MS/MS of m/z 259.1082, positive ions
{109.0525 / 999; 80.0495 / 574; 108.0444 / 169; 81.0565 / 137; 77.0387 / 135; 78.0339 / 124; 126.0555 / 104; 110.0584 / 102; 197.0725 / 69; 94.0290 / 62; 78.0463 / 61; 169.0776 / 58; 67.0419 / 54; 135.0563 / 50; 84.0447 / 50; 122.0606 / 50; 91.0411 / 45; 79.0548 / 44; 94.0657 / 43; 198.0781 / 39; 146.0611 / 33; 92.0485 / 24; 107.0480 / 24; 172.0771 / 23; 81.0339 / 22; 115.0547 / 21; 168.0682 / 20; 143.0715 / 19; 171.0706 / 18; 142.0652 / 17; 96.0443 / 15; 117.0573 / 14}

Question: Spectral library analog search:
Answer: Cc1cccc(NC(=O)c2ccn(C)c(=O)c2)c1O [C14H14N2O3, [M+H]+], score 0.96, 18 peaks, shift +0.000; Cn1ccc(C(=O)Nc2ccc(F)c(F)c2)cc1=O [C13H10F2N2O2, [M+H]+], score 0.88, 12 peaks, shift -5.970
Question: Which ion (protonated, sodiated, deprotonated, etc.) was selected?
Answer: [M+H]+
Question: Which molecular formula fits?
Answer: C14H14N2O3
Question: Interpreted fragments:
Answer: 197.0725 C12H9N2O+, 109.0525 C6H7NO+, 108.0444 C6H6NO+, 94.0290 C5H4NO+, 80.0495 C5H6N+, 78.0463 C6H6+, 78.0339 C5H4N+, 77.0387 C6H5+
Question: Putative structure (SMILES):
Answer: Cc1ccc(O)c(NC(=O)c2ccn(C)c(=O)c2)c1
Question: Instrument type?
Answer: Bruker timsTOF Pro 2
Question: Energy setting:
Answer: 60 eV
Question: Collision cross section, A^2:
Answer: 163.6
